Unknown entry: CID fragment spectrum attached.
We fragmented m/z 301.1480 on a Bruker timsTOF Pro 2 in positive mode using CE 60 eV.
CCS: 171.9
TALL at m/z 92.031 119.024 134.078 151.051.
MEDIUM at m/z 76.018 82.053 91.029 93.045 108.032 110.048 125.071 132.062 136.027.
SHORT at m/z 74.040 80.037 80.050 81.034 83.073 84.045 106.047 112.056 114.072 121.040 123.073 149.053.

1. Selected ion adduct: [M+H]+
2. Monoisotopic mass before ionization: 300.1398
3. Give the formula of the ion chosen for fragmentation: C13H19F2N4O2+
4. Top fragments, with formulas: 151.051 C7H7N2O2+, 136.027 C6H4N2O2+, 134.078 C6H10F2N+, 119.024 C6H3N2O+, 108.032 C5H4N2O+, 93.045 C5H5N2+, 92.031 C3H4F2N+, 91.029 C5H3N2+
5. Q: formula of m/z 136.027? C6H4N2O2+
6. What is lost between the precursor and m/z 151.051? C6H12F2N2
7. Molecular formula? C13H18F2N4O2
8. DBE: 6
9. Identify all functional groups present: methoxy; tertiary amine; urea; pyridine; pyrrolidine
10. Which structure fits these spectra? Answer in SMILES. C1CN(CC(F)F)CC1NC(=O)Nc1ccnc(OC)c1
